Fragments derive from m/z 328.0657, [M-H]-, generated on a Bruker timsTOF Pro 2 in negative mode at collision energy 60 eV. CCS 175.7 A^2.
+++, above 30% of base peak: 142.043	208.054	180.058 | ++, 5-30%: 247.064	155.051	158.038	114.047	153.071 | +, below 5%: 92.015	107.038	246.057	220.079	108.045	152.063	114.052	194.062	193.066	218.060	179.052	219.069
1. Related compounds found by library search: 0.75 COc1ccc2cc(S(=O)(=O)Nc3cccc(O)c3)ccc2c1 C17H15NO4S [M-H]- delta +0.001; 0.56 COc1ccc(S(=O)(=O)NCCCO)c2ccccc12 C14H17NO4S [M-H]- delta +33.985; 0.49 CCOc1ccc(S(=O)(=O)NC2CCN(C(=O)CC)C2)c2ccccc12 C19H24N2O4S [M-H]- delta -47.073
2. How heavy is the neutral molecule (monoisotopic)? 329.0722
3. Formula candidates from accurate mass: C17H15NO4S (+2.4 ppm), C12H13ClF5N3 (+3.5 ppm), C9H14ClF2N5O4 (+8.3 ppm); 75 CHNOPSFCl formulas within 10 ppm
4. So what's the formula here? C17H15NO4S
5. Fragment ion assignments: 155.051 C11H7O-; 142.043 C10H6O-; 114.047 C9H6-; 108.045 C6H6NO-; 107.038 C6H5NO-
6. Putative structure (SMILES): O=S(=O)(Nc1cccc(O)c1)c1ccc(OC)c2ccccc12
